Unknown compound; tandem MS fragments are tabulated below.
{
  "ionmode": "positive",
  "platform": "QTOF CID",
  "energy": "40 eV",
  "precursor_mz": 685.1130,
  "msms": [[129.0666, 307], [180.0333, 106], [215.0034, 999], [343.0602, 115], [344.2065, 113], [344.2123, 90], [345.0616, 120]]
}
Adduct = [2M+H]+
Formula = C15H16Cl2N2O3
Smiles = O=C1CCC(C(=O)NC2CCCOc3c2ccc(Cl)c3Cl)N1
